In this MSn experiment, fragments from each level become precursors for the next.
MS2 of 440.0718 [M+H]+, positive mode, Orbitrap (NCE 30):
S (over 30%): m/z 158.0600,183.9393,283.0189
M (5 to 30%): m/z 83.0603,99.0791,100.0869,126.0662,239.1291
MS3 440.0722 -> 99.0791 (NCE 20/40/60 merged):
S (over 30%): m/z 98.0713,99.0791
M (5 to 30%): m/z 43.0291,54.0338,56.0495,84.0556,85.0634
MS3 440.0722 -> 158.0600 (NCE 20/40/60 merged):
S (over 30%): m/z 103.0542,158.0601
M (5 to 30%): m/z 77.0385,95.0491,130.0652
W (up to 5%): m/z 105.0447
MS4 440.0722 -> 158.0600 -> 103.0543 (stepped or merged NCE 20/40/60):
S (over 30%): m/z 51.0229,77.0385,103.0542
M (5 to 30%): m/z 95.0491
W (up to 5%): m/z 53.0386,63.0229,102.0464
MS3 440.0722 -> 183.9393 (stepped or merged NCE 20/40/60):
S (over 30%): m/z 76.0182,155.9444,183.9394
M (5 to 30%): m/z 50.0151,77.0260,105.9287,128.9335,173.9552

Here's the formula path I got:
C20H19BrN5O2+ -(C16H10BrN2O2)-> C4H9N3+
C20H19BrN5O2+ -(C14H16N4O)-> C6H3BrNO+
1. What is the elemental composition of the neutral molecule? C20H18BrN5O2
2. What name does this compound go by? 5-BROMO-N-METHYL-N-{2-[5-(5-METHYL-1H-INDOL-2-YL)-1,2,4-OXADIAZOL-3-YL]ETHYL}PYRIDINE-3-CARBOXAMIDE
3. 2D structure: Cc1ccc2[nH]c(-c3nc(CCN(C)C(=O)c4cncc(Br)c4)no3)cc2c1
